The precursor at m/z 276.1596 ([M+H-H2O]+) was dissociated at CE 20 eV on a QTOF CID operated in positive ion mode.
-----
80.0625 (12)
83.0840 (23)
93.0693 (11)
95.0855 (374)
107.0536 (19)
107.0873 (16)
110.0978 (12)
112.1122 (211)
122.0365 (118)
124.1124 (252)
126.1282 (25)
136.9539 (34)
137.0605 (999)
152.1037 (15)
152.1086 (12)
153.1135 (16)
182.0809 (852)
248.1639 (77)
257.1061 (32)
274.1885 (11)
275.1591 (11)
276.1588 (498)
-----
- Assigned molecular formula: C16H23NO4
- Annotate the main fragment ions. 182.0809 C9H12NO3+, 137.0605 C8H9O2+, 95.0855 C7H11+
- Calculate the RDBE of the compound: 6
- Compound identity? N-[2-(hydroxymethyl)-2-methylcyclopentyl]-2-(2-methoxyphenoxy)acetamide
- Annotated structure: COc1ccccc1OCC(=O)NC1CCCC1(C)CO
